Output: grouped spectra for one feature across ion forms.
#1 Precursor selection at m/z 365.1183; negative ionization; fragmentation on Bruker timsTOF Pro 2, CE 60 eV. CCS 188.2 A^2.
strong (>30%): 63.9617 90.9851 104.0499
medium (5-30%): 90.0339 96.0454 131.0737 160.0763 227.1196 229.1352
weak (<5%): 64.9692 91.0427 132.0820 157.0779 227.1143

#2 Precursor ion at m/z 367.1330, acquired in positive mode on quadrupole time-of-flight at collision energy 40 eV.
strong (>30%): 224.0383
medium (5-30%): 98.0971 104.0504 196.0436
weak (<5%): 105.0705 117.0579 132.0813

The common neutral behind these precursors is 366.1256 from 365.1183 as [M-H]-, 366.1257 from 367.1330 as [M+H]+.
1. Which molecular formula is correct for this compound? C17H22N2O5S
2. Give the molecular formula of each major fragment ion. from the [M+H]+ precursor, 224.0383 C10H10NO3S+; 196.0436 C9H10NO2S+; 132.0813 C9H10N+; 104.0504 C7H6N+; 98.0971 C6H12N+
3. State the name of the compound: 1-[3-(1,1-dioxo-1lambda6,2-thiazolidin-2-yl)benzamido]cyclohexane-1-carboxylic acid
4. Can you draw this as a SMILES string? O=C(NC1(C(=O)O)CCCCC1)c1cccc(N2CCCS2(=O)=O)c1
